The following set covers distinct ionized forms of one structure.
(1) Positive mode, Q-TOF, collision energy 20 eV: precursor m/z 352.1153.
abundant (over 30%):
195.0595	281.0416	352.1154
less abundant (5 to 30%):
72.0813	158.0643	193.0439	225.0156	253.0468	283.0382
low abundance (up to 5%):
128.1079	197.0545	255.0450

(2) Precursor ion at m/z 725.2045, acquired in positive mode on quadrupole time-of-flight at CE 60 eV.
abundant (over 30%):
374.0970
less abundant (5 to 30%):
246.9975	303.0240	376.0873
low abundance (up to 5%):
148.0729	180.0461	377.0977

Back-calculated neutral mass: 351.1080 from 352.1153 as [M+H]+; 351.1076 from 725.2045 as [2M+Na]+.
{"formula": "C16H21N3O2S2", "fragments": "from the [2M+Na]+ precursor, 374.0970 C16H21N3NaO2S2+; 246.9975 C9H8N2NaOS2+", "name": "5,6-dimethyl-2-({[1-oxo-1-(pyrrolidin-1-yl)propan-2-yl]sulfanyl}methyl)-3H,4H-thieno[2,3-d]pyrimidin-4-one", "smiles": "Cc1sc2nc(CSC(C)C(=O)N3CCCC3)[nH]c(=O)c2c1C"}
